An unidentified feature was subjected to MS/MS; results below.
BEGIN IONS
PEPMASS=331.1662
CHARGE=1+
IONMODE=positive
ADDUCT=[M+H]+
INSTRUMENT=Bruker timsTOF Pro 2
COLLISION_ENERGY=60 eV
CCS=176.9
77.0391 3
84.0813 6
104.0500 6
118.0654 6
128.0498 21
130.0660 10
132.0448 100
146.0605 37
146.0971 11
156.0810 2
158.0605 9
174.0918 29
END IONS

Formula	C18H22N2O4
Name	1-[3-(2-oxo-1,2,3,4-tetrahydroquinolin-3-yl)propanoyl]piperidine-2-carboxylic acid
Smiles	O=C1Nc2ccccc2CC1CCC(=O)N1CCCCC1C(=O)O
